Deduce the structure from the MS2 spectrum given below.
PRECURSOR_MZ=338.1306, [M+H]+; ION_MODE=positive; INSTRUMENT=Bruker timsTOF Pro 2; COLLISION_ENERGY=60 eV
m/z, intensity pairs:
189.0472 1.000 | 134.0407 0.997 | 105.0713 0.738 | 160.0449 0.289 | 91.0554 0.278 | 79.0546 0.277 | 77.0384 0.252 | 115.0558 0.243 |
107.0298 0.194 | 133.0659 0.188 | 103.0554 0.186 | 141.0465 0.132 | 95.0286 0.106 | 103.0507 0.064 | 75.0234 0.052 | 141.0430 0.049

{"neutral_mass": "337.1227", "precursor_ion": "C19H17FN3O2+", "fragments": "189.0472 C10H6FN2O+, 160.0449 C9H5FN2+, 95.0286 C6H4F+, 79.0546 C6H7+, 77.0384 C6H5+", "formula": "C19H16FN3O2", "rdbe": "13", "smiles": "O=C(NC1c2ccccc2CC1O)c1ccn(-c2ccc(F)cc2)n1"}
